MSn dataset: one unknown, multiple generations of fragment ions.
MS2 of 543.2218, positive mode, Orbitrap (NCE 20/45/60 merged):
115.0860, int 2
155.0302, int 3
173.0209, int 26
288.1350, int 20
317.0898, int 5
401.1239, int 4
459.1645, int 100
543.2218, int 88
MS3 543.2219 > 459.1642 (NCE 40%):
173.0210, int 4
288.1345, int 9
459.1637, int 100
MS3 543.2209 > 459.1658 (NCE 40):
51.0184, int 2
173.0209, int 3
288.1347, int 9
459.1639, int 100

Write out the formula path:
C28H30F3N4O4+ -(C5H8O)-> C23H22F3N4O3+
C28H30F3N4O4+ -(C5H8O)-> C23H22F3N4O3+
ADDUCT: [M+H]+
FORMULA: C28H29F3N4O4
CLASS: Organoheterocyclic compounds > Pyridines and derivatives > Bipyridines and oligopyridines
SMILES: c1(C(F)(F)F)cccc(C(=O)Nc2cnc(C)c(-c3cnc(OC4CCOCC4)c(N4CCOCC4)c3)c2)c1
